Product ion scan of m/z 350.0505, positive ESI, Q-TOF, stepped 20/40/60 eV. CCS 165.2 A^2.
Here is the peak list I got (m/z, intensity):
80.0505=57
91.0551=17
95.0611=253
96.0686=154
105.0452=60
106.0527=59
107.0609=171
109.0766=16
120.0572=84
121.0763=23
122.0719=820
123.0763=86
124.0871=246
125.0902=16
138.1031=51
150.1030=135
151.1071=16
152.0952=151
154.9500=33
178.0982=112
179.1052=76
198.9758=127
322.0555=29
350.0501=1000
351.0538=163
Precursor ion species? [M+H]+. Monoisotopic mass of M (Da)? 349.0426. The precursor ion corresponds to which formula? C15H17BrN3O2+. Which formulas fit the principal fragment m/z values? 124.0871 C6H10N3+, 122.0719 C6H8N3+, 95.0611 C5H7N2+. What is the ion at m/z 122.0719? C6H8N3+. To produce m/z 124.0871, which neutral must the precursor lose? C9H7BrO2. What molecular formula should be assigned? C15H16BrN3O2. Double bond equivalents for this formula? 9. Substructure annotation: amide; benzene ring; pyrazole; aryl bromide. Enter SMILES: CC(Oc1cccc(Br)c1)C(=O)N1CCc2[nH]ncc2C1.
